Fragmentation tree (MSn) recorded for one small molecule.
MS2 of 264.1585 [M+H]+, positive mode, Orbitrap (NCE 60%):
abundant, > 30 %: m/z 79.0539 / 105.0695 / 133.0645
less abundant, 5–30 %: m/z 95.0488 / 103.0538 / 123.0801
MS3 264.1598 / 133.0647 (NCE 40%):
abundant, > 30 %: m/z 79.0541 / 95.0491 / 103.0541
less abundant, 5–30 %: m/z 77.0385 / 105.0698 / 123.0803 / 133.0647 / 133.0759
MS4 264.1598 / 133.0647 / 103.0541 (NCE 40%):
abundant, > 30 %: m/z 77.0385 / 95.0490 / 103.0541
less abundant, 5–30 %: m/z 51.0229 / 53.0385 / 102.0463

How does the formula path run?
C15H22NO3+, minus C6H13NO2 gives C9H9O+, minus CH2O gives C8H7+
formula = C15H21NO3
smiles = CCc1ccc(C(=O)N(CCC(=O)O)C(C)C)cc1
